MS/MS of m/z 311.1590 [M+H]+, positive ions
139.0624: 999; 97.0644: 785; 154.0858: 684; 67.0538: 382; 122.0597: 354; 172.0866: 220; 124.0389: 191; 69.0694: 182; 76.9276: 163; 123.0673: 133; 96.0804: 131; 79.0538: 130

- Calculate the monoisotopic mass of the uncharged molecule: 310.1529
- Candidate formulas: C18H27ClS (-1.5 ppm), C15H22N2O5 (-3.7 ppm), C14H28FO2PS (-4.7 ppm); 13 CHNOPSFCl formulas within 5 ppm
- Give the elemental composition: C15H22N2O5
- Predicted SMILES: COc1ccc(NC(=O)NCC2(O)CCOCC2)c(OC)c1
- Instrument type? Orbitrap ID-X
- Which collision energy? 60% (normalized)
